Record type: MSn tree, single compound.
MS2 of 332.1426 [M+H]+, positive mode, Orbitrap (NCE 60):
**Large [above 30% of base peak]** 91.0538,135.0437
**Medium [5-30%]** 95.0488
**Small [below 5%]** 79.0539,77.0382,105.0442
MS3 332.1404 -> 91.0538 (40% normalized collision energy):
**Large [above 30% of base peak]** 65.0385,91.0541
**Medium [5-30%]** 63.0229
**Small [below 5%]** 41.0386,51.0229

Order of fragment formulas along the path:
C17H22N3O2S+ -(C10H15N3O2S)-> C7H7+
Q: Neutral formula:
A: C17H21N3O2S
Q: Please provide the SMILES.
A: C1CC(c2nnc(CC)s2)CCN1C(=O)c1ccccc1OC
